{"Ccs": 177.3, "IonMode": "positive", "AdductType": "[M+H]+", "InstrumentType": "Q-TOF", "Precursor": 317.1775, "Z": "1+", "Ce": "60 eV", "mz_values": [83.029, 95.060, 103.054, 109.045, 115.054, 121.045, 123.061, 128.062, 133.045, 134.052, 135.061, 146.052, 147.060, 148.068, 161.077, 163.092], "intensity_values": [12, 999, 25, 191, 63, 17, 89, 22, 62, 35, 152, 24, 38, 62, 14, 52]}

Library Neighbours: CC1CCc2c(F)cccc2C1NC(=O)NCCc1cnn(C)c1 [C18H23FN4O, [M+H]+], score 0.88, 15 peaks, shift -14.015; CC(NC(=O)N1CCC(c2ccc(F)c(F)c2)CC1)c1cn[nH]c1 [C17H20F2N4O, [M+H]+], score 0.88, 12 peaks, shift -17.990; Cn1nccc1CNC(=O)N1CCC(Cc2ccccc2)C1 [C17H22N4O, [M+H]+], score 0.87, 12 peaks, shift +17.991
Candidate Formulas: C17H21FN4O (+0.9 ppm), C20H20N4 (+4.5 ppm), C14H25FN4OS (-9.8 ppm); 26 CHNOPSFCl formulas within 10 ppm
Formula: C17H21FN4O
Fragments: 163.092 C11H12F+; 148.068 C10H9F+; 135.061 C9H8F+; 133.045 C9H6F+; 123.061 C8H8F+; 115.054 C9H7+; 109.045 C7H6F+; 95.060 C5H7N2+
Rdbe: 9
Groups: urea, benzene ring, imidazole, aryl fluoride
Smiles: CC1CCc2c(F)cccc2C1NC(=O)NCc1nccn1C
